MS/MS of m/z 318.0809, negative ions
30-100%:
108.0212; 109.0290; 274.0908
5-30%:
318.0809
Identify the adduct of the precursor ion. [M-H]-. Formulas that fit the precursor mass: C8H19ClFN5O3S (+0.2 ppm), C16H17NO4S (+1.1 ppm), C11H15ClF5N3 (+2.2 ppm), C13H18FNO5S (-2.5 ppm); 28 CHNOPSFCl formulas within 5 ppm. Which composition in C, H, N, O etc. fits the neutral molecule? C16H17NO4S. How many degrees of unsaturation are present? 9. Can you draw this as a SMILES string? CN(CC1COc2ccccc2O1)C(C(=O)O)c1ccsc1. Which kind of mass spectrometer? Orbitrap ID-X. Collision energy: NCE 15/20/60 merged.
